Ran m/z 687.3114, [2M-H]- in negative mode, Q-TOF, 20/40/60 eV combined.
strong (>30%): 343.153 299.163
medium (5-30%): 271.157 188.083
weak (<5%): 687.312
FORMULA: C16H20N6O3
FRAGMENTS: 343.153 C16H19N6O3-, 299.163 C15H19N6O-, 188.083 C10H10N3O-
SMILES: C(=O)(O)c1cn(C2CCCN(C(=O)C3CC3c3cnn(C)c3)C2)nn1
